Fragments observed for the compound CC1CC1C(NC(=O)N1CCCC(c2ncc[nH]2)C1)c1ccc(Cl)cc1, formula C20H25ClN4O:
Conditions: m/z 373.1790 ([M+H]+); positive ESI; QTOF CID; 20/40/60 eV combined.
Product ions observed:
masses = [179.063, 144.094, 129.071, 373.179, 178.098, 151.032, 125.016, 143.086, 195.125, 128.063, 115.055, 116.063, 356.153, 139.032, 152.119, 164.039, 135.092, 127.055, 123.092, 137.016]
heights = [100, 41, 38, 31, 26, 22, 22, 20, 17, 12, 10, 10, 4, 4, 3, 2, 2, 2, 2, 2]
CCS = 190.5
